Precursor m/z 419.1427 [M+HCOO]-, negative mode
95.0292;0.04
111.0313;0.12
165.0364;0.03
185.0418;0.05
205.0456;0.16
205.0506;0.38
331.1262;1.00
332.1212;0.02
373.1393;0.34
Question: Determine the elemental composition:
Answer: C20H20F2N2O3
Question: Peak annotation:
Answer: 373.1393 C20H19F2N2O3-, 331.1262 C18H17F2N2O2-, 95.0292 C6H4F-
Question: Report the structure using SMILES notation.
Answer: CC(=O)N1CCCC1C(=O)NCc1ccc(Oc2ccccc2F)c(F)c1
Question: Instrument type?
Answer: Bruker timsTOF Pro 2
Question: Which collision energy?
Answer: stepped 20/40/60 eV
Question: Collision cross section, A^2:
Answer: 200.8
